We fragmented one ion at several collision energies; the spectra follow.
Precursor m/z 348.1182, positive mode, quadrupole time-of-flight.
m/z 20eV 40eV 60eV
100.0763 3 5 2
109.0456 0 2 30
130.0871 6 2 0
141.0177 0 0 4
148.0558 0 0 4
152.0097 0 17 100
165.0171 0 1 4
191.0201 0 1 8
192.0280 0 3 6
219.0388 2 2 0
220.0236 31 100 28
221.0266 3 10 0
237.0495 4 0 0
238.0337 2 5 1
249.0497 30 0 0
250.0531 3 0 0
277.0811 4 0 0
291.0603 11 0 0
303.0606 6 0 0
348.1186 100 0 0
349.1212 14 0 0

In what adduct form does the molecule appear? [M+H]+
Top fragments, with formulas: 291.0603 C14H12FN2O2S+; 249.0497 C12H10FN2OS+; 220.0236 C11H7FNOS+; 109.0456 C7H6F+
What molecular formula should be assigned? C17H18FN3O2S
SMILES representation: CCNC(=O)C1CN(C(=O)c2csc(Cc3cccc(F)c3)n2)C1
